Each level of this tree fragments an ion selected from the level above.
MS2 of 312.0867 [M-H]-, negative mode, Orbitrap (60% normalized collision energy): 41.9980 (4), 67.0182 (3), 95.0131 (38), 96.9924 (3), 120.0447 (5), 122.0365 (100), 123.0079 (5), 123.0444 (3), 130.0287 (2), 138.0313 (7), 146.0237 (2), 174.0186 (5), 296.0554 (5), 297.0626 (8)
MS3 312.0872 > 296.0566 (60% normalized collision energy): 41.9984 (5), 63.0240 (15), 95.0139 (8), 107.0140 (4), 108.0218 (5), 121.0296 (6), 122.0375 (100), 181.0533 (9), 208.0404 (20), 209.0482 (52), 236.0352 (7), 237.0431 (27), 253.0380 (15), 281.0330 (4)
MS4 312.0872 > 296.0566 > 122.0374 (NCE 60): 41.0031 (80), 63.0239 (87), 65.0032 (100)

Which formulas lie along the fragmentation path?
C17H14NO5- -(CH4)-> C16H10NO5- -(C9H4NO3)-> C7H6O2-
Q: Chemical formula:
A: C17H15NO5
Q: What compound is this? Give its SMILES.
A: c1cc2c(cc1NC(=O)c1cc(OC)cc(OC)c1)COC2=O
